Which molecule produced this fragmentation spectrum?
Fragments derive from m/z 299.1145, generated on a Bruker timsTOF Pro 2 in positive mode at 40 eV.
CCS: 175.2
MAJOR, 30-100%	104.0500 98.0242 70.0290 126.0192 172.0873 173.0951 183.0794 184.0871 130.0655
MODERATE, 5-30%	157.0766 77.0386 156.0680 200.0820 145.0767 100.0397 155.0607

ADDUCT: [M+H]+
FORMULA: C15H14N4O3
SMILES: COc1cc(C(=O)Nc2cn(-c3ccccc3)nc2C)on1
NAME: 3-methoxy-N-(3-methyl-1-phenyl-1H-pyrazol-4-yl)-1,2-oxazole-5-carboxamide
